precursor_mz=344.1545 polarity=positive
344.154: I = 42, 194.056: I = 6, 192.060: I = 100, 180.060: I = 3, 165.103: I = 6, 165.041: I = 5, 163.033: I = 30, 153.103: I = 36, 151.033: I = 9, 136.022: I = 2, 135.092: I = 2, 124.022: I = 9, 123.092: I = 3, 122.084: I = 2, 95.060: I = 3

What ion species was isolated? [M+H]+. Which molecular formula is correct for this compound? C17H21N5OS. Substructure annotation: thiophene; pyrazole; pyrimidine. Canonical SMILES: Cc1nc(NCC2CCOC2c2ccnn2C)c2c(C)csc2n1. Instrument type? Bruker timsTOF Pro 2. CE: 20/40/60 eV combined. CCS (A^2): 177.8.
